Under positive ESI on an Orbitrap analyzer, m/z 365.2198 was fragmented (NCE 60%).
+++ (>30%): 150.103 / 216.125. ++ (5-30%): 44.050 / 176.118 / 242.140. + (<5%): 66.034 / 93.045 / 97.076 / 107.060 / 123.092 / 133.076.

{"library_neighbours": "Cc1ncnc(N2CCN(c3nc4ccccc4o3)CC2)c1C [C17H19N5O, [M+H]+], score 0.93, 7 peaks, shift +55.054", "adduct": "[M+H]+", "formula": "C19H24N8", "name": "4-(3,5-dimethyl-1H-pyrazol-1-yl)-6-[4-(5,6-dimethylpyrimidin-4-yl)piperazin-1-yl]pyrimidine", "smiles": "Cc1cc(C)n(-c2cc(N3CCN(c4ncnc(C)c4C)CC3)ncn2)n1"}
